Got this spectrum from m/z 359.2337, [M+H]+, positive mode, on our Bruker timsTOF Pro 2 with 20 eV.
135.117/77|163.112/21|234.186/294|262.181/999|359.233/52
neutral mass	358.2256
candidate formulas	C21H30N2O3 (+2.2 ppm), C14H27FN8O2 (+6.5 ppm), C10H30N8O6 (-6.7 ppm); 29 CHNOPSFCl formulas within 10 ppm
formula	C21H30N2O3
precursor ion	C21H31N2O3+
fragments	262.181 C16H24NO2+; 234.186 C15H24NO+; 135.117 C10H15+
rdbe	8
groups	amide, furan
smiles	CC(C)C(NC(=O)C12CC3CC(CC(C3)C1)C2)C(=O)NCc1ccoc1
name	2-[(adamantan-1-yl)formamido]-N-[(furan-3-yl)methyl]-3-methylbutanamide
